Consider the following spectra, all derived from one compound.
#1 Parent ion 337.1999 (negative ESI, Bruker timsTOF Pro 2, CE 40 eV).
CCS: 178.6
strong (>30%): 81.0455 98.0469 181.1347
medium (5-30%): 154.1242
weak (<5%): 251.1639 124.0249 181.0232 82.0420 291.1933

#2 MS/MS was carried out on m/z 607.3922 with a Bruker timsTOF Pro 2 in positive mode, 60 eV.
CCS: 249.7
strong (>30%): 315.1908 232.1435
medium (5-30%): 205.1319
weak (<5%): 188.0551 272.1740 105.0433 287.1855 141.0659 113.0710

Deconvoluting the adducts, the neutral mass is 292.2017 from 337.1999 as [M+HCOO]-; 292.2015 from 607.3922 as [2M+Na]+.
Formula: C14H24N6O
Fragments: from the [2M+Na]+ precursor, 315.1908 C14H24N6NaO+, 205.1319 C10H18N2NaO+, 188.0551 C6H7N5NaO+
Smiles: CC1CCCC(C)C1NC(=O)NCc1nnnn1C1CC1
